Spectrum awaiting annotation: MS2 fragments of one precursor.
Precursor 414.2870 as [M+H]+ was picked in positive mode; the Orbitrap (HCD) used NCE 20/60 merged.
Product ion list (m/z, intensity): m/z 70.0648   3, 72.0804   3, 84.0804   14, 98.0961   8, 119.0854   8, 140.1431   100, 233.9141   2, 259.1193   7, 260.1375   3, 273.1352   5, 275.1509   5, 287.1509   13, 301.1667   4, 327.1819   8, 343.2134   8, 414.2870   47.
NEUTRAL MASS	413.2791
FORMULA	C23H35N5O2
RDBE	9
SMILES	COc1cc2nc(N3CCCC3)nc(NCCCCCN3CCCC3)c2cc1OC
